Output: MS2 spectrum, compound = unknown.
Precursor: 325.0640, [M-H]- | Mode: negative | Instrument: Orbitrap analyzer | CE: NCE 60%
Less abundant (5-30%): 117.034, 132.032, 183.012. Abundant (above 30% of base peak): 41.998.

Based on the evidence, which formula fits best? C17H14N2O3S. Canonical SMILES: c1(OC)cccc(NC(=S)NC(=O)c2cc3ccccc3o2)c1.
